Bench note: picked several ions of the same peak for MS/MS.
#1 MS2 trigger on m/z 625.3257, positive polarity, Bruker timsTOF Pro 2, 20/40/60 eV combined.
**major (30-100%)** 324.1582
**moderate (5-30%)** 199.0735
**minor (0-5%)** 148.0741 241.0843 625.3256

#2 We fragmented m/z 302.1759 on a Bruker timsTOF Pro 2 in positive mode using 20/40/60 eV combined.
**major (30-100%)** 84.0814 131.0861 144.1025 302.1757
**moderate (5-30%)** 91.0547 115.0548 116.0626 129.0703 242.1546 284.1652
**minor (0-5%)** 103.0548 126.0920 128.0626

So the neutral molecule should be 301.1682 from 625.3257 as [2M+Na]+, 301.1686 from 302.1759 as [M+H]+.
Which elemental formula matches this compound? C18H23NO3. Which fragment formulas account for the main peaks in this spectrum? from the [2M+Na]+ precursor, 324.1582 C18H23NNaO3+, 148.0741 C7H11NNaO+. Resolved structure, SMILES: c1cc2c(cc1CC(=O)N1CCCCC1CC(=O)O)CCC2.
